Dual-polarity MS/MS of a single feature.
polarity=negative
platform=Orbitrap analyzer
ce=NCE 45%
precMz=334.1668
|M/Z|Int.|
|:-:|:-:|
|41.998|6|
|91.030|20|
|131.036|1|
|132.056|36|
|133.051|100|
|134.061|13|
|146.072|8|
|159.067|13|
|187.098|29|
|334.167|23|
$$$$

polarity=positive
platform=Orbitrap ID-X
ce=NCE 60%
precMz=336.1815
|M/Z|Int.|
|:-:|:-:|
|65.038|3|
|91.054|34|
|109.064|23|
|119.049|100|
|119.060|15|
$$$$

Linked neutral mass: 335.1741 from 334.1668 as [M-H]-; 335.1742 from 336.1815 as [M+H]+
1. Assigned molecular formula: C19H21N5O
2. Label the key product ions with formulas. from the [M+H]+ precursor, 119.049 C8H7O+; 91.054 C7H7+; 65.038 C5H5+
3. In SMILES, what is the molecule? Cc1ccc(C(=O)N2CCC(Nc3ncnn4cccc34)CC2)cc1
